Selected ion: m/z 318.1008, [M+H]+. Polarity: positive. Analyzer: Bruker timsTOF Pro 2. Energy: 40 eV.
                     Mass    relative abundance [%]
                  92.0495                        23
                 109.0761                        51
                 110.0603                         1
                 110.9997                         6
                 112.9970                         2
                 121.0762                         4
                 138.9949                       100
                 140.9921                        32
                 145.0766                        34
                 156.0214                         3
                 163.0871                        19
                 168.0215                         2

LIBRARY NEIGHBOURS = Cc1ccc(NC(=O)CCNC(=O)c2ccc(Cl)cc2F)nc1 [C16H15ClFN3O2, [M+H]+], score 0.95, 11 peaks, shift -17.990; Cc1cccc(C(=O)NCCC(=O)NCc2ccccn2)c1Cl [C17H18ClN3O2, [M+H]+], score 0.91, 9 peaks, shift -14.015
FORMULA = C16H16ClN3O2
PRECURSOR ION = C16H17ClN3O2+
FRAGMENTS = 145.0766 C9H9N2+; 138.9949 C7H4ClO+; 109.0761 C6H9N2+
RDBE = 10
SMILES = Cc1ccc(NC(=O)CCNC(=O)c2ccccc2Cl)nc1
